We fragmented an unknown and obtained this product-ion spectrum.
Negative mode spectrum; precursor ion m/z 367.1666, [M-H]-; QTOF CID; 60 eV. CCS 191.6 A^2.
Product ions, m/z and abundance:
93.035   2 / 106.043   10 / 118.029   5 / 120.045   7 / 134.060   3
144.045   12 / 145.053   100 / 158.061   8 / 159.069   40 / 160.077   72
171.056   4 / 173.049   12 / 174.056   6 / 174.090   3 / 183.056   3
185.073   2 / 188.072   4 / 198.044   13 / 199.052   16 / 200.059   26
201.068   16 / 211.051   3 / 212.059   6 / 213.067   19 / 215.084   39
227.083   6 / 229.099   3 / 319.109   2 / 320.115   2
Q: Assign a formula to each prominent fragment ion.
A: 215.084 C12H11N2O2-; 213.067 C12H9N2O2-; 201.068 C11H9N2O2-; 200.059 C11H8N2O2-; 199.052 C11H7N2O2-; 160.077 C10H10NO-; 159.069 C10H9NO-; 145.053 C9H7NO-
Q: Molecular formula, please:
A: C21H24N2O4
Q: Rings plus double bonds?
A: 11
Q: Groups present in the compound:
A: amide, lactam, alcohol, methoxy, benzene ring
Q: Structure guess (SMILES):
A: N(CCO)(Cc1ccccc1OC)C(=O)c1ccc2c(c1)NC(=O)C2(C)C
Q: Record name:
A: N-(2-hydroxyethyl)-N-[(2-methoxyphenyl)methyl]-3,3-dimethyl-2-oxo-2,3-dihydro-1H-indole-6-carboxamide
